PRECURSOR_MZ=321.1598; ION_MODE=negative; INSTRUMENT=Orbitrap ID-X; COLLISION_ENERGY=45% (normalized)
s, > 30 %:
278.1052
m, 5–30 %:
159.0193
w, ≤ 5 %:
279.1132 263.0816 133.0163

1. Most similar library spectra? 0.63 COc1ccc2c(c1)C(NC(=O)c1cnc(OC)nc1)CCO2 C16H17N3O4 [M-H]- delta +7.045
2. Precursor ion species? [M-H]-
3. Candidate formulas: C17H26ClF3 (-1.4 ppm), C12H23F5N2O2 (-2.8 ppm), C20H22N2O2 (-3.3 ppm); 14 CHNOPSFCl formulas within 5 ppm
4. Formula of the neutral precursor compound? C20H22N2O2
5. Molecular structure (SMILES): CC(C)c1ccc(-c2nc(=O)n(C(C)C)c3ccc(O)cc23)cc1
